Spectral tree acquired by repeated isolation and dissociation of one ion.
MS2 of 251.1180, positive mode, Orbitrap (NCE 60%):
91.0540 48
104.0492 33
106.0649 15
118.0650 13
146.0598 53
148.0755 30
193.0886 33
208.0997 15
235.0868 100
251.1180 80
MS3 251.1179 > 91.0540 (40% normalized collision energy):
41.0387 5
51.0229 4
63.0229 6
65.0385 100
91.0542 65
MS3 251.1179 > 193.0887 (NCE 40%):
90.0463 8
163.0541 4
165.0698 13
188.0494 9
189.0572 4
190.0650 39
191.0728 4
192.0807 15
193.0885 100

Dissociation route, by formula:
C16H15N2O+ -(C9H8N2O)-> C7H7+
1. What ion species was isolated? [M+H]+
2. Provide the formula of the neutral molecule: C16H14N2O
3. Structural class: Diazanaphthalenes
4. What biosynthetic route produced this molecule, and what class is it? Alkaloids > Anthranilic acid alkaloids
5. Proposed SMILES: c12ccccc1c(=O)nc(Cc1ccccc1)n2C
6. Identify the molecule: Arborine
